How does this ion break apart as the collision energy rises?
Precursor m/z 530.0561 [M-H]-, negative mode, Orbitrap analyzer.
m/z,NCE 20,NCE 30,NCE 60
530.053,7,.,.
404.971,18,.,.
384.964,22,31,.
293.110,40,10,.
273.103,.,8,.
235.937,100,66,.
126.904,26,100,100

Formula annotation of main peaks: 235.937 C6H4FIN-. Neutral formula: C21H21F3IN3O2. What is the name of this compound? Cobimetinib. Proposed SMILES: O=C(c1ccc(F)c(F)c1Nc1ccc(I)cc1F)N1CC(O)(C2CCCCN2)C1.
